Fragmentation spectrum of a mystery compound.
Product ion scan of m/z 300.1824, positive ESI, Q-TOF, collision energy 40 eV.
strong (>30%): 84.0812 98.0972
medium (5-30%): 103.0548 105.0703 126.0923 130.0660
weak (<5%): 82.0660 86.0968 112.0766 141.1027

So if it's [M+H]+, the molecule itself is 300.1824 - 1.0073 = 299.1751 Da.
A 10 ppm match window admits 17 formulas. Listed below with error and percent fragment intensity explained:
C16H21N5O +1.7 ppm, 100%
C13H22FN5O2 -2.1 ppm, 97%
C14H26N3O2P -3.8 ppm, 97%
C15H26ClN3O -4.4 ppm, 94%
C13H25N5OS -9.6 ppm, 97%
The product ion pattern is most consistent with C16H21N5O (mass error +1.7 ppm, RDBE 9).
So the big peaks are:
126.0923 C7H12NO+, loss of C9H10N4
105.0703 C8H9+, loss of C8H13N5O
103.0548 C8H7+, loss of C8H15N5O
98.0972 C6H12N+, loss of C10H10N4O
84.0812 C5H10N+, loss of C11H12N4O; tetrahydropyridinium (piperidine type)
Our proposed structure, Cc1ccccc1Cc1nnn(CC(=O)N2CCCCC2)n1, matches the formula C16H21N5O.
